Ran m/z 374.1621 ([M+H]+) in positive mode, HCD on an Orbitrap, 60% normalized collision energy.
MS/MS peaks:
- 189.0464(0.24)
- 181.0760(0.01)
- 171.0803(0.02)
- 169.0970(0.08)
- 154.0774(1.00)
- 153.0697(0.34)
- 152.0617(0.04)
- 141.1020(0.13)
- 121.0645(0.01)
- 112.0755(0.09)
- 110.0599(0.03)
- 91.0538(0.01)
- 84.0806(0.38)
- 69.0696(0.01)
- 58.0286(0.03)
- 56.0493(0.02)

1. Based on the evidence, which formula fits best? C20H24ClN3O2
2. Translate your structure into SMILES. CNC(=O)C1CCCN(C(=O)NC(C)c2ccc(Cl)c3ccccc23)C1
